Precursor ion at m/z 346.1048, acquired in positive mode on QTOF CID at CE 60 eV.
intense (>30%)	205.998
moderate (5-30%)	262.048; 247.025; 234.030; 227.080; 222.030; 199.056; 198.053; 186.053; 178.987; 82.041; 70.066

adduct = [M+H]+
candidate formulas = C14H15ClF3N5 (+2.1 ppm), C13H19N3O6S (-5.6 ppm), C18H20NO2PS (+6.6 ppm); 78 CHNOPSFCl formulas within 10 ppm
formula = C14H15ClF3N5
smiles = FC(F)(F)c1ccc(N2CCN(Cc3nc[nH]n3)CC2)c(Cl)c1
